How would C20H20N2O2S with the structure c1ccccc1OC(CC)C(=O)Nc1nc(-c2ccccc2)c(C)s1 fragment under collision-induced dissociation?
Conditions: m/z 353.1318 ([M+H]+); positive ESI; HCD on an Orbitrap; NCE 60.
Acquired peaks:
MZ=95.0486|INT=7
MZ=107.0486|INT=23
MZ=115.0538|INT=6
MZ=134.0181|INT=8
MZ=135.0800|INT=7
MZ=147.0260|INT=6
MZ=149.0416|INT=26
MZ=190.0558|INT=23
MZ=191.0636|INT=31
MZ=217.0432|INT=100
MZ=231.0955|INT=50
MZ=245.0749|INT=6
